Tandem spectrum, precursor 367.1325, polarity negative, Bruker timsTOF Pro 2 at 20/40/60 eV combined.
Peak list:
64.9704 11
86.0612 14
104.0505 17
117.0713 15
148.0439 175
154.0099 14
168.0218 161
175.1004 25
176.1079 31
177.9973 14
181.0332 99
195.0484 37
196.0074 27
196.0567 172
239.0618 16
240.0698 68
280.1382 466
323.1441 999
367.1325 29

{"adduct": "[M-H]-", "formula": "C17H24N2O5S", "smiles": "CC(C)(C(=O)O)C(=O)NCc1cccc(S(=O)(=O)N2CCCCC2)c1"}
